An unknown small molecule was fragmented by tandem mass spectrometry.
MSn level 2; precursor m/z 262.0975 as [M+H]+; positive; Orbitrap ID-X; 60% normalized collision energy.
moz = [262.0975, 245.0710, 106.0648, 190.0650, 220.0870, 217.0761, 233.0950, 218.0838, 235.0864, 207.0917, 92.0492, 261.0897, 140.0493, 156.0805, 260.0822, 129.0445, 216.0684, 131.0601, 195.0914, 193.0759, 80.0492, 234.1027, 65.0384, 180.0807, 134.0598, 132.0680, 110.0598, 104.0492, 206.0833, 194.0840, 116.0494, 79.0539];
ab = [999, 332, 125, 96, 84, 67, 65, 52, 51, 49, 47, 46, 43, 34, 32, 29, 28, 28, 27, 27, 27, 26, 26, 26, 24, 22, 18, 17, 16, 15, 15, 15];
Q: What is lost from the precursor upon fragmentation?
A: H3N (ammonia) to 245.0710
Q: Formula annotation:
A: C16H11N3O
Q: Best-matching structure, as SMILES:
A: N=c1cc2oc3cc(N)ccc3nc-2c2ccccc12
